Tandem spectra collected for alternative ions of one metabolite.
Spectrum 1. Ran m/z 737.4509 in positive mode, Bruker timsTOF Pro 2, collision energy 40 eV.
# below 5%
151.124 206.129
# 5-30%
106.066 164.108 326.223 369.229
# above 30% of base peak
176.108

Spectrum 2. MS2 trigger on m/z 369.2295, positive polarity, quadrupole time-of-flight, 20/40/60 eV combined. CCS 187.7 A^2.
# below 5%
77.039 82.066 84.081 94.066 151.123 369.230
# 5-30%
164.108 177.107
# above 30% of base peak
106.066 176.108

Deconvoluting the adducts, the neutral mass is 368.2218 from 737.4509 as [2M+H]+, 368.2222 from 369.2295 as [M+H]+.
What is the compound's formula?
C21H28N4O2
What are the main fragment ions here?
from the [M+H]+ precursor, 176.108 C11H14NO+; 164.108 C10H14NO+; 151.123 C9H15N2+; 106.066 C7H8N+; 82.066 C5H8N+
Structure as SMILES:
CC(C)C(=O)Nc1ccc(CNC(=O)N2CCC(n3cccc3)CC2)cc1
